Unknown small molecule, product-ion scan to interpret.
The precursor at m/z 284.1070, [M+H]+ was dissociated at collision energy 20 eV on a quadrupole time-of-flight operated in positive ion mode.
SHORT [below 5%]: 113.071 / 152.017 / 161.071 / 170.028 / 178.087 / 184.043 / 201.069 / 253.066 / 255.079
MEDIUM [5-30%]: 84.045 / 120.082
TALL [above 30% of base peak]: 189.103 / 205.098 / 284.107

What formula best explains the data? C12H17N3O3S. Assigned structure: C1CCN1C(=O)NCc1ccc(S(=O)(=O)NC)cc1.
